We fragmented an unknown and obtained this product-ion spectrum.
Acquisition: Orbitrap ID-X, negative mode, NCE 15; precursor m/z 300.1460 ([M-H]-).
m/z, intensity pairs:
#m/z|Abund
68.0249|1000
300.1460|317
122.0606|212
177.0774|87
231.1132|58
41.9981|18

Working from [M-H]-: M = 300.1460 + 1.0073 = 301.1533 Da.
How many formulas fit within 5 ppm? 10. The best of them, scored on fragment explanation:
C10H20ClN9 +0.9 ppm, 83%
C15H19N5O2 -2.0 ppm, 100%
C10H19F4N5O +2.3 ppm, 85%
Of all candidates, C15H19N5O2 explains the product ions best (-2.0 ppm, RDBE 9).
What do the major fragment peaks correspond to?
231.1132 C13H15N2O2-, loss of C2H3N3
177.0774 C8H9N4O-, loss of C7H9NO
122.0606 C7H8NO-, loss of C8H10N4O
68.0249 C2H2N3-, loss of C13H16N2O2
Everything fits COc1cccc(NC(=O)N2CCCC2Cn2cncn2)c1, a C15H19N5O2 molecule.
